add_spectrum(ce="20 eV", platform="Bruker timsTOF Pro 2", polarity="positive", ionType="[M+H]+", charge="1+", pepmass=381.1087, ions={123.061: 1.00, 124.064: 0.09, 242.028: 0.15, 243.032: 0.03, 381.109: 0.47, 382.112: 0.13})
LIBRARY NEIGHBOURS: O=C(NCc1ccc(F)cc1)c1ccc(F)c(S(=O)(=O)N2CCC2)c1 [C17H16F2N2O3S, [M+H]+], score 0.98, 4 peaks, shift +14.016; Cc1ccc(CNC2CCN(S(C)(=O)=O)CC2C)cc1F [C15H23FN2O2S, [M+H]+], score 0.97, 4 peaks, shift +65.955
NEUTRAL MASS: 380.1006
CANDIDATE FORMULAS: C15H19F3N2O4S (-0.9 ppm), C18H18F2N2O3S (+2.1 ppm), C14H22F5O2PS (+4.2 ppm); 166 CHNOPSFCl formulas within 10 ppm
FORMULA: C18H18F2N2O3S
FRAGMENTS: 242.028 C10H9FNO3S+
SMILES: Cc1ccc(CNC(=O)c2ccc(F)c(S(=O)(=O)N3CCC3)c2)cc1F
